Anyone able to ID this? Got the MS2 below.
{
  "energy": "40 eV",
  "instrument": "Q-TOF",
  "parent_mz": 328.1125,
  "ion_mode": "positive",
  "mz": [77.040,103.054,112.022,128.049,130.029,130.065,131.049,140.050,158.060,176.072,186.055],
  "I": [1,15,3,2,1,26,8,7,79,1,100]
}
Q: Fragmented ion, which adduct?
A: [M+H]+
Q: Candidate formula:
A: C17H17N3O2S
Q: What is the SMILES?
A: Cc1nc(CN(C)C(=O)c2ccc(-c3ccco3)nc2C)cs1
